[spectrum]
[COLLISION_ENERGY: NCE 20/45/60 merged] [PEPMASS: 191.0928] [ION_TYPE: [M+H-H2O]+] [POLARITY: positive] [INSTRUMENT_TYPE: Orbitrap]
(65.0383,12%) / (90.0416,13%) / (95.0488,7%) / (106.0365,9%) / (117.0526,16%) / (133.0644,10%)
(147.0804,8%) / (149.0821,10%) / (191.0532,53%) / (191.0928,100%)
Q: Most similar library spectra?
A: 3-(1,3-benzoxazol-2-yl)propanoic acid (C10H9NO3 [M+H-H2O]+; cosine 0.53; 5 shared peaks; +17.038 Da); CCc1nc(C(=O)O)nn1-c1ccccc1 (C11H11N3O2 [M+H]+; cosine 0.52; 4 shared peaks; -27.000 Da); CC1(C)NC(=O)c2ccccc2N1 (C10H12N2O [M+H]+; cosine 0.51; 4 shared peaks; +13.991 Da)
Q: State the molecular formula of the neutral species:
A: C9H12N4O2
Q: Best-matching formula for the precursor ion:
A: C9H11N4O+
Q: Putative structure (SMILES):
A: CC1=C(C(=O)O)C(C)n2ncnc2N1C
